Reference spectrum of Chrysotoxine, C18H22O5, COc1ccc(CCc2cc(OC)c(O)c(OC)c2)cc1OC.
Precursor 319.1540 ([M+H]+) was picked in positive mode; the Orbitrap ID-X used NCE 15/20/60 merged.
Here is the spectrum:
79.0539: 6.4% "C6H7+"; 91.0539: 15.3% "C7H7+"; 93.0696: 6.5% "C7H9+"; 103.0539: 10.4% "C8H7+"; 105.0696: 10.0% "C8H9+"; 107.0488: 5.5% "C7H7O+"
121.0645: 9.8% "C8H9O+"; 133.0645: 5.4% "C9H9O+"; 134.0724: 7.8% "C9H10O+"; 135.0438: 8.1% "C8H7O2+"; 150.0673: 22.2% "C9H10O2+"; 151.0751: 14.9% "C9H11O2+"
165.0909: 100.0% "C10H13O2+"; 166.0623: 5.6% "C9H10O3+"; 181.0857: 69.1% "C10H13O3+"; 319.1536: 14.7% "C18H23O5+"
